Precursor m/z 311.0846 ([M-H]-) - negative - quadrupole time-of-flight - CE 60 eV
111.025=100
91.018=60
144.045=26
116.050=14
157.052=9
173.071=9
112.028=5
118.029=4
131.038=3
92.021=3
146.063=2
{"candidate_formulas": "C8H15F2N6O3P (+2.4 ppm), C17H13FN2O3 (+2.7 ppm), C17H16N2O2S (-4.4 ppm); 59 CHNOPSFCl formulas within 10 ppm", "formula": "C17H13FN2O3", "precursor_ion": "C17H12FN2O3-", "smiles": "O=C(NCc1cc(=O)[nH]c2ccccc12)c1c(O)cccc1F"}
